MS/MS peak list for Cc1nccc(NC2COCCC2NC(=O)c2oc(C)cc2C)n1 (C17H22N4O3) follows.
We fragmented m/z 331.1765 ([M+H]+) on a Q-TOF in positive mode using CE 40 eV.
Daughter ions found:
MZ, Abund, assignment
123.045, 100, C7H7O2+
192.114, 33, C10H14N3O+
110.072, 25, C5H8N3+
235.120, 21, C11H15N4O2+
164.083, 16, C8H10N3O+
122.072, 15, C6H8N3+
162.103, 13, C9H12N3+
313.168, 10, C17H21N4O2+
174.103, 9, C10H12N3+
331.178, 8, C17H23N4O3+
136.088, 8, C7H10N3+
83.050, 7, C5H7O+
Ion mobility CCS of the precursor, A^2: 185.9
